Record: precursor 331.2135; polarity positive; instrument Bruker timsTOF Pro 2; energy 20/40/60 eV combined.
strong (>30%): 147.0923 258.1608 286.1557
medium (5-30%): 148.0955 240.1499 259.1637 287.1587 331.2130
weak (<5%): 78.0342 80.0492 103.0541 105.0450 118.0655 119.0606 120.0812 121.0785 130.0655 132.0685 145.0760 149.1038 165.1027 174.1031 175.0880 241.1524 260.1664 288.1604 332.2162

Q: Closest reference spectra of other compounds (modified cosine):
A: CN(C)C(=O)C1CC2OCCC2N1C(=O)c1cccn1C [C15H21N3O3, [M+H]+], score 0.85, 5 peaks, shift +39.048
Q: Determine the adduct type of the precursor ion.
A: [M+H]+
Q: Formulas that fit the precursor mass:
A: C15H27FN4O3 (-1.5 ppm), C18H26N4O2 (+2.0 ppm), C17H31ClN2O2 (-3.6 ppm), C17H30O6 (+6.0 ppm); 19 CHNOPSFCl formulas within 10 ppm
Q: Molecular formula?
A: C18H26N4O2
Q: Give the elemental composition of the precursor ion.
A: C18H27N4O2+
Q: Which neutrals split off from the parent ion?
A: C2H7N (dimethylamine or ethylamine) to 286.1557
Q: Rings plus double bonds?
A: 8
Q: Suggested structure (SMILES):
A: CCNC(=O)C1(NC(=O)c2cc(N3CCCC3)ccn2)CCCC1
